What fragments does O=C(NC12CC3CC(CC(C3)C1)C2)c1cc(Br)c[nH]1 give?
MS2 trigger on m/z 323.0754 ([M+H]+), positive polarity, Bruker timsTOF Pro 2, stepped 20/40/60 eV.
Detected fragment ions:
strong (>30%): 135.1178 [C10H15+] 323.0758 [C15H20BrN2O+]
medium (5-30%): 79.0553 [C6H7+] 93.0707 [C7H9+] 107.0863 [C8H11+]
weak (<5%): 77.0395 81.0709 [C6H9+] 91.0552
Collision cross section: 170.1
